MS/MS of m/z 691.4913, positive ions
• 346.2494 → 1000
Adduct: [2M+H]+
Formula: C20H31N3O2
Fragments: 346.2494 C20H32N3O2+
Instrument: Bruker timsTOF Pro 2
Collision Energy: 20 eV
Ccs: 272.6
